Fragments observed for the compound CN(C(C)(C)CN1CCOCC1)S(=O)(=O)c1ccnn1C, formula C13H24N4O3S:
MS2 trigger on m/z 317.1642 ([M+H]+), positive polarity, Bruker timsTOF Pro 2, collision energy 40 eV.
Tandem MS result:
strong (>30%): 142.1230
medium (5-30%): 86.0605 127.0995
weak (<5%): 98.0968 112.0762
